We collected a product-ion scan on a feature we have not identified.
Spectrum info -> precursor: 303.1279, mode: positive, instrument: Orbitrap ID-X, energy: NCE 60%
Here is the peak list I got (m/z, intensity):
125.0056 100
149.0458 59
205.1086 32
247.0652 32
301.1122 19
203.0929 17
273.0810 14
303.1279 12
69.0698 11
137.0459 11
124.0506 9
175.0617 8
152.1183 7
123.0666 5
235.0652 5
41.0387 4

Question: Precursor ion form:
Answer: [M+H]+
Question: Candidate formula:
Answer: C15H18N4OS
Question: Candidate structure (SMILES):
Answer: Cc1ccsc1C(=O)Nc1cnc(N2CCCCC2)nc1
Question: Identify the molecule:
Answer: 3-METHYL-N-[2-(PIPERIDIN-1-YL)PYRIMIDIN-5-YL]THIOPHENE-2-CARBOXAMIDE
